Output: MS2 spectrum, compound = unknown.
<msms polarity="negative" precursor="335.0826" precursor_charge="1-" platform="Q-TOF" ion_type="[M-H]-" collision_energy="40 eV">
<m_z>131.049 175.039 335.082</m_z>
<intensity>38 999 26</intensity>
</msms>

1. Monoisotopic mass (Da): 336.0892
2. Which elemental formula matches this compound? C14H16N4O4S
3. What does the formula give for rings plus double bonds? 9
4. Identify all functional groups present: sulfonamide, pyridine, pyrimidine
5. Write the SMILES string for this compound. C=CCN(CC=C)S(=O)(=O)c1cnc2c(c1)c(=O)[nH]c(=O)n2C
